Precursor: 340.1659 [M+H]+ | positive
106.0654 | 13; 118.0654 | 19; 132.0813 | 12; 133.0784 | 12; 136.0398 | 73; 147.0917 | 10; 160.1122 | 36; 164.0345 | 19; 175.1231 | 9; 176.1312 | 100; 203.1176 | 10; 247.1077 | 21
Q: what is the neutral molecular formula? C19H21N3O3. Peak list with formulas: 247.1077 C13H15N2O3+, 176.1312 C11H16N2+, 164.0345 C8H6NO3+, 160.1122 C11H14N+, 136.0398 C7H6NO2+, 132.0813 C9H10N+, 118.0654 C8H8N+, 106.0654 C7H8N+. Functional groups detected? ester, amide, methoxy, pyridine. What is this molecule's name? methyl 6-[2-(pyridin-4-yl)azepane-1-carbonyl]pyridine-2-carboxylate. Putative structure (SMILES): c1(C(=O)N2CCCCCC2c2ccncc2)cccc(C(=O)OC)n1. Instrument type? Bruker timsTOF Pro 2. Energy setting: 40 eV. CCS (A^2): 179.4.
